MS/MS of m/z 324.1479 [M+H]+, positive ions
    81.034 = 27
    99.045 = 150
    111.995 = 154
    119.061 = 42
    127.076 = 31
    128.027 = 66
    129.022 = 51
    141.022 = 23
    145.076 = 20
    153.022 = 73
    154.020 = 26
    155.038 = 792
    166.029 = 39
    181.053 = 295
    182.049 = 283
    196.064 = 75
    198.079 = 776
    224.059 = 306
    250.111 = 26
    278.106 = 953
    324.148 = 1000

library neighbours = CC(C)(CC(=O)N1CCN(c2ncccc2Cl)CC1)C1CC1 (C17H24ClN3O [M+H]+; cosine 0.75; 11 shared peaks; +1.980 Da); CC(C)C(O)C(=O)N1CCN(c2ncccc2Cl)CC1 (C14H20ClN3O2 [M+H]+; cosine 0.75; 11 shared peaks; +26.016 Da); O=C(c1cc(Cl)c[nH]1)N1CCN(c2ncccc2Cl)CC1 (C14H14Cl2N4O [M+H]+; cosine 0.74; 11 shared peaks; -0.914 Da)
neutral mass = 323.1401
formula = C16H22ClN3O2
fragments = 278.106 C14H17ClN3O+; 224.059 C10H11ClN3O+; 198.079 C9H13ClN3+; 182.049 C8H9ClN3+; 181.053 C9H10ClN2+; 155.038 C7H8ClN2+; 111.995 C5H3ClN+; 99.045 C5H7O2+
name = 1-(3-chloropyridin-2-yl)-4-(3-ethoxycyclobutanecarbonyl)piperazine
smiles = C1CN(C(=O)C2CC(OCC)C2)CCN1c1ncccc1Cl
instrument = Bruker timsTOF Pro 2
collision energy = stepped 20/40/60 eV
ccs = 175.6
